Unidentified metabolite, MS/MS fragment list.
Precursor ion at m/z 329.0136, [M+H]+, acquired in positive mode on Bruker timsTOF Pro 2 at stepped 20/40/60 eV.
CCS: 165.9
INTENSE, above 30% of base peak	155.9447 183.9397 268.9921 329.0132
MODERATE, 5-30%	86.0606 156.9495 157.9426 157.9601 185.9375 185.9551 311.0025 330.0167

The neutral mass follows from [M+H]+ as 329.0136 - 1.0073 = 328.0063 Da.
Elemental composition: C12H13BrN2O4, +1.4 ppm, RDBE 7.
Going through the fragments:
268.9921 C10H10BrN2O2+, loss of acetic acid (C2H4O2)
185.9551 C6H5BrNO+, loss of C6H9NO3
183.9397 C6H3BrNO+, loss of C6H11NO3
155.9447 C5H3BrN+, loss of C7H11NO4
86.0606 C4H8NO+, loss of C8H6BrNO3
Annotation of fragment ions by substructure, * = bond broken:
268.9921 *C1COCCN1C(=O)c1cncc(Br)c1
185.9551 *C(=O)c1cncc(Br)c1
183.9397 *C(=O)c1cncc(Br)c1
155.9447 *c1cncc(Br)c1
What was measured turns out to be O=C(O)CC1COCCN1C(=O)c1cncc(Br)c1, i.e. C12H13BrN2O4.
